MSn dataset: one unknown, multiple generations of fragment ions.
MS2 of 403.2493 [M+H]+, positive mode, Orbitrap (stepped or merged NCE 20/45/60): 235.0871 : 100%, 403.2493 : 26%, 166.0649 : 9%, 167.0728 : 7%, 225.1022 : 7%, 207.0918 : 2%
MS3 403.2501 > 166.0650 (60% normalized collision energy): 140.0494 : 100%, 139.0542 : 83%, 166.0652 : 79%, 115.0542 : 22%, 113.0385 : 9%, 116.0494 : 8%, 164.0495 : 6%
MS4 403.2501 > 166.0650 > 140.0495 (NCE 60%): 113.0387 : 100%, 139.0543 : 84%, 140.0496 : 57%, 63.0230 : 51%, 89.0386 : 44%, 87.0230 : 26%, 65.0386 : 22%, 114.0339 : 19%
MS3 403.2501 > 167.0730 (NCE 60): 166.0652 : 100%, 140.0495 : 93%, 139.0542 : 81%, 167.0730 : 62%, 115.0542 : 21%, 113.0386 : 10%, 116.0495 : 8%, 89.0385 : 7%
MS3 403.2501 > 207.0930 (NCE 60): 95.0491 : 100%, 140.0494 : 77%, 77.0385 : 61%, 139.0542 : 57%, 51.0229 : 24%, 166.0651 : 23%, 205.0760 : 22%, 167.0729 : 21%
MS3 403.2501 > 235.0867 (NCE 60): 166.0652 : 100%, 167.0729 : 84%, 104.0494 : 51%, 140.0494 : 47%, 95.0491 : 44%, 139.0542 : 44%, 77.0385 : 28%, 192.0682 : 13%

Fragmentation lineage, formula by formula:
C25H31N4O+ -(C11H20N2O)-> C14H11N2+
C25H31N4O+ -(C10H20N2)-> C15H11N2O+
Question: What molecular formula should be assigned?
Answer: C25H30N4O
Question: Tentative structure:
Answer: C1CCN(C(=O)c2ccc3c(c2)nc(C)n3-c2ccccc2)CC1C1CCCNC1
